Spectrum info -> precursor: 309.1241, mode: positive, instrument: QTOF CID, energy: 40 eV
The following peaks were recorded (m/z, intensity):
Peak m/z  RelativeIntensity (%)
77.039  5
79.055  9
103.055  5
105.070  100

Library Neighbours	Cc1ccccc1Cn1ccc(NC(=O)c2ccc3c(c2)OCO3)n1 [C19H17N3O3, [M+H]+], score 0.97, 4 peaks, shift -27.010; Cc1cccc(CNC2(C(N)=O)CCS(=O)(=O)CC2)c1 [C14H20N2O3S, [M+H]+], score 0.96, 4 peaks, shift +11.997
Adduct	[M+H-H2O]+
Formula	C18H18N2O4
Precursor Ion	C18H17N2O3+
Groups	carboxylic acid, amide, benzene ring, pyridine
Smiles	Cc1ccc(Cn2cccc(NC(=O)C3CC3C(=O)O)c2=O)cc1
